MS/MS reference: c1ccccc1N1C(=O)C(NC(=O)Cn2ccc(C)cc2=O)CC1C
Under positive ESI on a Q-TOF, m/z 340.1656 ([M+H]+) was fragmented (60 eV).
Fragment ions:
94.065 100 C6H8N+
122.060 35 C7H8NO+
92.050 26 C6H6N+
150.055 5 C8H8NO2+
77.039 4 C6H5+
78.034 4 C5H4N+
CCS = 177.4
